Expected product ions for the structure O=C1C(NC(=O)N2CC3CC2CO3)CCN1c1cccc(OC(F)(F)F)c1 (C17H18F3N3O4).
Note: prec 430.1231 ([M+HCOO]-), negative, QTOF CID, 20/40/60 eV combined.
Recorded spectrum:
80.053:7 98.061:11 167.083:5 229.059:11 285.049:42 384.117:100
